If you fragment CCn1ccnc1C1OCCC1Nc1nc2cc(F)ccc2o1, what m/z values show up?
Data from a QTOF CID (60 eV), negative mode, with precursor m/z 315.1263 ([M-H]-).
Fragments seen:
large (> 30 %):
150.023 [C7H3FN2O-]
medium (5–30 %):
130.017 [C7H2N2O-] / 151.031 [C7H4FN2O-]
